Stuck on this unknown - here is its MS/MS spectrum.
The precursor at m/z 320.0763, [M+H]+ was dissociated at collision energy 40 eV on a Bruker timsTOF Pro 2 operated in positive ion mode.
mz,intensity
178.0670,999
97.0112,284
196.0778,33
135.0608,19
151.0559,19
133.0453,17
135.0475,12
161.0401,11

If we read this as [M+H]+, the neutral should be 320.0763 - 1.0073 = 319.0690 Da.
Elemental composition C16H14FNO3S (+3.7 ppm, RDBE 10), picked from 66 formulas within 10 ppm.
Main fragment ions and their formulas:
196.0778 C10H11FNO2+, loss of C6H4OS
178.0670 C10H9FNO+, loss of C6H6O2S
Structural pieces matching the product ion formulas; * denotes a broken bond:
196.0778 *N1CCc2c(F)ccc(C(=O)O)c2C1
Identified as C1CN(C(=O)Cc2ccsc2)Cc2c(C(=O)O)ccc(F)c21 (molecular formula C16H14FNO3S).
